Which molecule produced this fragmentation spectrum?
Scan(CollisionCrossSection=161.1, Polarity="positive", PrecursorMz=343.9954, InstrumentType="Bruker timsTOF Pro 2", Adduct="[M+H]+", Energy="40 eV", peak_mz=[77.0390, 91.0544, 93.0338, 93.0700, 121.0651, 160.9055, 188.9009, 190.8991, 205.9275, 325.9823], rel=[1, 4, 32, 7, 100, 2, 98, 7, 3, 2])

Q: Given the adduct [M+H]+, what is the neutral mass? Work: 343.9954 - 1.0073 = 342.9881 Da.
The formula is C13H14BrNO3S (+1.0 ppm, RDBE 7).
How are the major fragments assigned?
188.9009 C5H2BrOS+, loss of C8H13NO2
121.0651 C8H9O+, loss of C5H6BrNO2S
93.0700 C7H9+, loss of C6H6BrNO3S
93.0338 C6H5O+, loss of C7H10BrNO2S
91.0544 C7H7+, loss of C6H8BrNO3S
Fragment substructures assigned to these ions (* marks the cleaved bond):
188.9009 *C(=O)c1sccc1Br
121.0651 *C(=O)C1C2CCC(C2)C1*
93.0700 *C1C2CCC(C2)C1*
91.0544 *C1C2CCC(C2)C1*
Here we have 3-(3-bromothiophene-2-amido)bicyclo[2.2.1]heptane-2-carboxylic acid, C13H14BrNO3S, whose SMILES is C1C2CCC1C(C(=O)O)C2NC(=O)c1sccc1Br.
